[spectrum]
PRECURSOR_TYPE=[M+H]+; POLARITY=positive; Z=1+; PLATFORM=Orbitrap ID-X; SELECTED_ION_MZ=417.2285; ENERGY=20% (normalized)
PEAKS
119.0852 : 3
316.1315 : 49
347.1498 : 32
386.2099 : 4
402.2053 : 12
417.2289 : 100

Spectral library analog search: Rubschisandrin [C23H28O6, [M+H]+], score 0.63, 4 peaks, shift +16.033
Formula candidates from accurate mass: C19H34Cl2N6 (-2.3 ppm), C20H28F4N4O (+3.1 ppm), C24H32O6 (+3.2 ppm), C19H39Cl2FN2S (+4.1 ppm); 52 CHNOPSFCl formulas within 5 ppm
Top-ranked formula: C24H32O6
Neutral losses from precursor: CH3 (a methyl radical) to 402.2053
Q: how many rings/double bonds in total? 9
Chemotaxonomic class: Tannins / Hydrolyzable tannins
Which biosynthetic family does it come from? Shikimates and Phenylpropanoids; Lignans; Dibenzocyclooctadienes lignans
Structure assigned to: schisandrin A
What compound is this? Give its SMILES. COc1cc2c(c(OC)c1OC)-c1c(cc(OC)c(OC)c1OC)CC(C)C(C)C2
